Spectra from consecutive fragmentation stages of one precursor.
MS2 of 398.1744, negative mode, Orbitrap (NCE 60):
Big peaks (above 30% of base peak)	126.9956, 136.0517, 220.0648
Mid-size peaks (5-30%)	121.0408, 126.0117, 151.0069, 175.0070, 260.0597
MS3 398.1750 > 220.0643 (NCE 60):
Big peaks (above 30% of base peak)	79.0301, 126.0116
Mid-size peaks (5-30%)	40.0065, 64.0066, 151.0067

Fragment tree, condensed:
C21H25ClN5O- -(C10H14N2O)-> C11H11ClN3-
Q: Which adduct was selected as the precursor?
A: [M-H]-
Q: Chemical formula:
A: C21H26ClN5O
Q: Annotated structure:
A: Cc1nn(-c2ccc(Cl)cc2)c(NC(=O)C(C)Cc2c(C)nn(C)c2C)c1C
